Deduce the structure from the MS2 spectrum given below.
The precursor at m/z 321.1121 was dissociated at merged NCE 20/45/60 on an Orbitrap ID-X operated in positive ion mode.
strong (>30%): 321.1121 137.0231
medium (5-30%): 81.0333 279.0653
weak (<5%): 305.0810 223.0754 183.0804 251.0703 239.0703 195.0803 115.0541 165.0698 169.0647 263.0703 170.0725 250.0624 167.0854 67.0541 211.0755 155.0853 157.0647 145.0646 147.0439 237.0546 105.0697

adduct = [M+H]+
neutral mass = 320.1049
precursor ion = C20H17O4+
fragments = 305.0810 C19H13O4+; 279.0653 C17H11O4+; 251.0703 C16H11O3+; 81.0333 C5H5O+
formula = C20H16O4
rdbe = 13
class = Isoflavonoids / Pyranoisoflavonoids
np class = Shikimates and Phenylpropanoids; Isoflavonoids
groups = phenol; benzene ring
smiles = o1cc(-c2ccc3c(c2)C=CC(C)(C)O3)c(=O)c2ccc(O)cc12
name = Corylin
